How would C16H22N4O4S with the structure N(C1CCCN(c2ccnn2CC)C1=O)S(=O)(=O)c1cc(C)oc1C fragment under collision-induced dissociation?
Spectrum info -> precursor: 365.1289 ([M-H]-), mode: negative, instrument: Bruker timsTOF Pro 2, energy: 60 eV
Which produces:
95.0504(1.000) "C6H7O-"
82.0411(0.576) "C3H4N3-"
79.9810(0.330) "H2NO2S-"
93.0342(0.119) "C6H5O-"
159.0106(0.108) "C6H7O3S-"
151.0991(0.099) "C7H11N4-"
174.0229(0.049) "C6H8NO3S-"
177.1141(0.045) "C9H13N4-"
63.9620(0.043) "O2S-"
110.0719(0.040) "C5H8N3-"
64.9717(0.028) "HO2S-"
149.0823(0.022)
108.0553(0.022) "C5H6N3-"
